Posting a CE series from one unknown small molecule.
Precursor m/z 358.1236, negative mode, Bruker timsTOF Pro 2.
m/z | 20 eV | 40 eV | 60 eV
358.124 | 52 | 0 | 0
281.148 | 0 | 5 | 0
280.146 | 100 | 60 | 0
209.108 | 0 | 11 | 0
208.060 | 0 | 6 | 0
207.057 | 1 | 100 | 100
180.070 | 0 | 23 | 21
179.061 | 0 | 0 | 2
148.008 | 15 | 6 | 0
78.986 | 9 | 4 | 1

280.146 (C17H18N3O-) rules the low-energy spectrum, and 207.057 (C13H7N2O-) rules the high-energy one.
What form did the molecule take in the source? [M-H]-. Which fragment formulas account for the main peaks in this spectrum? 280.146 C17H18N3O-; 209.108 C14H13N2-; 207.057 C13H7N2O-; 148.008 C4H6NO3S-. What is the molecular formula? C18H21N3O3S. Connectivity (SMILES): O=S(C)(=O)N(C)CC(=O)Nc1ccc2c(c1)c1ccccc1n2CC.
